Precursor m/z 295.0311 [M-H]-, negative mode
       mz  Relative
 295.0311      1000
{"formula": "C13H13ClN2O2S", "instrument": "Orbitrap ID-X", "collision_energy": "NCE 20"}
